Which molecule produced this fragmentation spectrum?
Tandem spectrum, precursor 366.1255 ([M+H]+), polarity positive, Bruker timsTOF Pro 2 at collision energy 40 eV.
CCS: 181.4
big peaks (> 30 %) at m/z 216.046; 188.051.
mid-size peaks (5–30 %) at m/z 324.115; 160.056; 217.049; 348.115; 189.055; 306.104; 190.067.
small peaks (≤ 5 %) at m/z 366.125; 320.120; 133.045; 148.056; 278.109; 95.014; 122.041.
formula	C20H16FN3O3
name	N-(4-acetamidophenyl)-1-(3-fluorophenyl)-6-oxo-1,6-dihydropyridine-3-carboxamide
smiles	CC(=O)Nc1ccc(NC(=O)c2ccc(=O)n(-c3cccc(F)c3)c2)cc1
